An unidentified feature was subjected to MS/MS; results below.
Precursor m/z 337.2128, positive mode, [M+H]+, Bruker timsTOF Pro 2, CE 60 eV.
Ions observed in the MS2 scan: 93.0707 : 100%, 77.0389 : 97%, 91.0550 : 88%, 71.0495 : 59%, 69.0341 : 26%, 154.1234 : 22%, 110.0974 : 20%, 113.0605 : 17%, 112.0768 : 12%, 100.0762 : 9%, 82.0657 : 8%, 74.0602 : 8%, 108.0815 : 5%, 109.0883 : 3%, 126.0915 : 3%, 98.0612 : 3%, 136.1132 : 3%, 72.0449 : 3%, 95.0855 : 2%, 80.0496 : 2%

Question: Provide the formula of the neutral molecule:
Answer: C18H28N2O4
Question: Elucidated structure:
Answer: O=C(NC1CCC2(CC1)CN(C(=O)C1CC1)CCO2)C1CCCO1
